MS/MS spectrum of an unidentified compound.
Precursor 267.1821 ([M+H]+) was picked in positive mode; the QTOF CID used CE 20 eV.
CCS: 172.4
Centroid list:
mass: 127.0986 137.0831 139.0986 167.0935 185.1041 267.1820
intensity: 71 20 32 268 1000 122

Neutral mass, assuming [M+H]+: 267.1821 - 1.0073 = 266.1748 Da.
For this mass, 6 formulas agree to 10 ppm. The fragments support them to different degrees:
C13H22N4O2 +2.1 ppm, 100%
C10H23FN4O3 -2.2 ppm, 95%
C11H27N2O3P -4.2 ppm, 100%
C8H23ClN8 +5.3 ppm, 91%
Candidate C13H22N4O2 preferred (+2.1 ppm, RDBE 5); candidates such as C11H27N2O3P achieve the same coverage only with more heteroatom kinds.
Top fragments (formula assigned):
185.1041 C7H13N4O2+, loss of C6H10
167.0935 C7H11N4O+, loss of C6H12O
139.0986 C6H11N4+, loss of C7H12O2
127.0986 C5H11N4+, loss of C8H12O2
Each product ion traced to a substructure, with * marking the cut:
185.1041 *OCC(=O)Nc1nnc(C(C)C)[nH]1
167.0935 *CC(=O)Nc1nnc(C(C)C)[nH]1
127.0986 *Nc1nnc(C(C)C)[nH]1
Result: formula C13H22N4O2, SMILES CC(C)c1nnc(NC(=O)COC2CCCCC2)[nH]1
